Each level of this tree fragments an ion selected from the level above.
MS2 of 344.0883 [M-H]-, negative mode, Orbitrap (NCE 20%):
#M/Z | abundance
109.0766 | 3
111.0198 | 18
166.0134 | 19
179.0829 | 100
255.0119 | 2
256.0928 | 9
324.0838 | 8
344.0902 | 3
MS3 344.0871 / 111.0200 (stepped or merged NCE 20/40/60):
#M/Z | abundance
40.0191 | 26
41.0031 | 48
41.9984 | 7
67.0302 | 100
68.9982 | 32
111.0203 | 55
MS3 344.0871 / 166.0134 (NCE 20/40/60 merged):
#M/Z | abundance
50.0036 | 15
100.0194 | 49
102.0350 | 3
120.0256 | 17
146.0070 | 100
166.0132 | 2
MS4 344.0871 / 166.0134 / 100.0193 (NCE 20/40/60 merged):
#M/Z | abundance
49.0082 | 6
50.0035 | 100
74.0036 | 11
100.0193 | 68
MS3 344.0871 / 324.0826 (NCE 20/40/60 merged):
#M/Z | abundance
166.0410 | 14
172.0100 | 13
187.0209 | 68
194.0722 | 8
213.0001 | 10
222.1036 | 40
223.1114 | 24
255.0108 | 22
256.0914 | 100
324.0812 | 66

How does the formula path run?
C17H15FN3O2S-, minus C13H12FNS gives C4H3N2O2-
C17H15FN3O2S-, minus C9H10N2O2 gives C8H5FNS-, minus CH3FS gives C7H2N-
C17H15FN3O2S-, minus FH gives C17H14N3O2S-
Best-fit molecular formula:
C17H16FN3O2S
Structure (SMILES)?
N#Cc1ccc(F)c(CSc2nc(O)cc(=O)n2C2CCCC2)c1
